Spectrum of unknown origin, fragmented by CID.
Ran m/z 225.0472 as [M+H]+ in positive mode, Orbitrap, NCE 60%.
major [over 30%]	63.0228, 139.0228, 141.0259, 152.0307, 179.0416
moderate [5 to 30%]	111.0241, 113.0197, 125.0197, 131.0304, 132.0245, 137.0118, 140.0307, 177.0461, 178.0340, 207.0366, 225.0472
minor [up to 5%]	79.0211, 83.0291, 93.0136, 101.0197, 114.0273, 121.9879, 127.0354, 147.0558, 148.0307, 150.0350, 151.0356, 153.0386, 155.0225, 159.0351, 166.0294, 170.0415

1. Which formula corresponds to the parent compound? C10H6F2N2O2
2. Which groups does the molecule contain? carboxylic acid; benzene ring; pyrazole; aryl fluoride
3. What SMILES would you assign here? c1cc(C(=O)O)nn1-c1c(F)cccc1F
